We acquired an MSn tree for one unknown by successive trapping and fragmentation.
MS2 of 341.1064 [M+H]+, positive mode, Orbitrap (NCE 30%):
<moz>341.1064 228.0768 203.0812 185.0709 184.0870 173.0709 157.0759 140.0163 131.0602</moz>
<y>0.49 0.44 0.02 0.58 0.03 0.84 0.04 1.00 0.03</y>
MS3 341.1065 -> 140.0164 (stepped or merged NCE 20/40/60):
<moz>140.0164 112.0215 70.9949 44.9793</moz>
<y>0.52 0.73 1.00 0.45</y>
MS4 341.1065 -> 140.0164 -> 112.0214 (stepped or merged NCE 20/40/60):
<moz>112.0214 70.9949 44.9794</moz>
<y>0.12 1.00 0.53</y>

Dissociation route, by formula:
C17H17N4O2S+ -(C11H11N3O)-> C6H6NOS+ -(CO)-> C5H6NS+
Formula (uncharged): C17H16N4O2S
Write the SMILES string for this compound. Cc1nc(C)c(C(=O)N2CCc3nc4ccccn4c(=O)c3C2)s1
